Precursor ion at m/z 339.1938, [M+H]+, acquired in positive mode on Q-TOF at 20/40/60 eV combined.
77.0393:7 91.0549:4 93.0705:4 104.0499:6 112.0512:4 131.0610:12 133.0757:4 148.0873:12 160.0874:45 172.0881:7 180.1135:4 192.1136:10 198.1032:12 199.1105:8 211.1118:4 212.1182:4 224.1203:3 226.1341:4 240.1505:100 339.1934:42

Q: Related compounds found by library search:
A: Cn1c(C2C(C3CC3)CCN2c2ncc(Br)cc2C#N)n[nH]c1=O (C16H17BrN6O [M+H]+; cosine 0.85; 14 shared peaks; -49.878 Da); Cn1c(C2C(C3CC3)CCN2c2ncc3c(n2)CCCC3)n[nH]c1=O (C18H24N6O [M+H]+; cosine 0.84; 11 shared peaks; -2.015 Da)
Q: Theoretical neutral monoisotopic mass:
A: 338.1855
Q: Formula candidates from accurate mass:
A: C18H22N6O (+3.0 ppm), C10H23F5N6O (+3.5 ppm), C20H28F2S (-4.3 ppm); 34 CHNOPSFCl formulas within 10 ppm
Q: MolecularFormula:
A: C18H22N6O
Q: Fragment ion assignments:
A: 240.1505 C15H18N3+, 198.1032 C12H12N3+, 160.0874 C9H10N3+, 148.0873 C8H10N3+, 131.0610 C8H7N2+
Q: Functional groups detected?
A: nitrile; pyridine; pyrrolidine
Q: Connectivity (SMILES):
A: Cc1cc(C)c(C#N)c(N2CCC(C3CC3)C2c2n[nH]c(=O)n2C)n1
